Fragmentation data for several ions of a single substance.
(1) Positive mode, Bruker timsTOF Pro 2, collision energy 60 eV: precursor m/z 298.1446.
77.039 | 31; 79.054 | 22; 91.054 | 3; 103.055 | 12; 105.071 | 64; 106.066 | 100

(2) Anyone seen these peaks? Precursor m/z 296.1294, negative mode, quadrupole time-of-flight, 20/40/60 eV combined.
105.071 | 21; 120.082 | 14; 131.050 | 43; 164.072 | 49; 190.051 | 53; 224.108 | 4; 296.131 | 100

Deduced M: 297.1373 from 298.1446 as [M+H]+; 297.1367 from 296.1294 as [M-H]-.
1. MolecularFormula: C18H19NO3
2. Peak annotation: from the [M-H]- precursor, 190.051 C10H8NO3-, 164.072 C9H10NO2-, 131.050 C9H7O-, 120.082 C8H10N-, 105.071 C8H9-
3. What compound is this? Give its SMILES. Cc1cccc(CC(=O)Nc2ccc(CCC(=O)O)cc2)c1
